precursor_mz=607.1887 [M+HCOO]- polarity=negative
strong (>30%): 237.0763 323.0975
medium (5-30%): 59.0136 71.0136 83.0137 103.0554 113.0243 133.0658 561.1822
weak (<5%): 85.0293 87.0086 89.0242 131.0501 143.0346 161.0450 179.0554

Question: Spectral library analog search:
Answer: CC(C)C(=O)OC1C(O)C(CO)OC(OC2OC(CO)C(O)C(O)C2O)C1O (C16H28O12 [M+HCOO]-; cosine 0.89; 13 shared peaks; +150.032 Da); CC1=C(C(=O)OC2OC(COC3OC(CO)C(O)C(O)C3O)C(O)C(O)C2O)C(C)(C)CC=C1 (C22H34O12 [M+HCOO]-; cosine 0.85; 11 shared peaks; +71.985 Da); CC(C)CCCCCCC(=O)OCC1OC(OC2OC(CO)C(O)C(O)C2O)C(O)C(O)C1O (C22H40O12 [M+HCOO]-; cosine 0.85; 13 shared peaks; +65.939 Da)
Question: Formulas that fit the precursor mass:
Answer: C24H34O15 (+1.3 ppm), C37H32ClFS (+1.4 ppm), C18H32F6N4O7S (+1.6 ppm); 311 CHNOPSFCl formulas within 5 ppm
Question: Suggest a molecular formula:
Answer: C24H34O15
Question: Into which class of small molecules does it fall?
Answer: Phenylpropanoids and polyketides > Cinnamic acids and derivatives
Question: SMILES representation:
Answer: COc1cc(C=CC(=O)OC2C(O)C(CO)OC2(CO)OC2OC(CO)C(O)C(O)C2O)cc(OC)c1OC
Question: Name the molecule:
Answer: Glomeratose A
Question: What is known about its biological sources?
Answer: Polygala sibirica, Polygala glomerata, Asemeia floribunda
Question: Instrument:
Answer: Orbitrap ID-X, MSn scans merged into one pseudo-MS2
Question: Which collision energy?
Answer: NCE 15/20/40/60 merged
